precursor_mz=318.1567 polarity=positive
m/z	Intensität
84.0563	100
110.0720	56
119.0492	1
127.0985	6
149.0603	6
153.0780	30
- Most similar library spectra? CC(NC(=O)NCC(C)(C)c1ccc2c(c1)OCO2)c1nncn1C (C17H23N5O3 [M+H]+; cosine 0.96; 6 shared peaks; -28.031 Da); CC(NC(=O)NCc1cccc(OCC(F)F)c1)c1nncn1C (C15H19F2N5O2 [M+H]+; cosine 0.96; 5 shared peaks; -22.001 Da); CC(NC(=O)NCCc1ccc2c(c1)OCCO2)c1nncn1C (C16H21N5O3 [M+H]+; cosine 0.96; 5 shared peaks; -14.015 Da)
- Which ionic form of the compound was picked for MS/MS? [M+H]+
- Which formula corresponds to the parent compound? C15H19N5O3
- What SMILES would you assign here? CC(NC(=O)NCCc1ccc2c(c1)OCO2)c1nncn1C
- Which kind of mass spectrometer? Bruker timsTOF Pro 2
- Energy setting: 40 eV
- Collision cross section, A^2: 164.0
